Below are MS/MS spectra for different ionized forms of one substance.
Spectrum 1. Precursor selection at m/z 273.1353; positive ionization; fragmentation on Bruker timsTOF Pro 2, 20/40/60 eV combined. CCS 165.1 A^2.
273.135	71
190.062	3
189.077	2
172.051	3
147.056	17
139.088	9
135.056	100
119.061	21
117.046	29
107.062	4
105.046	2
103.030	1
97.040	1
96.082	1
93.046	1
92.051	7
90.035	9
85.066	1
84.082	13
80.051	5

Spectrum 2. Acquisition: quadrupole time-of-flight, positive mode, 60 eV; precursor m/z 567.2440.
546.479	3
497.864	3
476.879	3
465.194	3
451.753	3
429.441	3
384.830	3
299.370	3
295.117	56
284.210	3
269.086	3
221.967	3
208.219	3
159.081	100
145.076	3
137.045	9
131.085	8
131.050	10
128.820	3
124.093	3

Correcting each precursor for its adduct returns 272.1280 from 273.1353 as [M+H]+; 272.1274 from 567.2440 as [2M+Na]+.
FORMULA: C14H16N4O2
FRAGMENTS: from the [M+H]+ precursor, 147.056 C8H7N2O+; 135.056 C7H7N2O+; 119.061 C7H7N2+; 117.046 C7H5N2+; 90.035 C6H4N+
SMILES: Cc1ccn(Cc2noc(CC(C)C)n2)c(=O)c1C#N
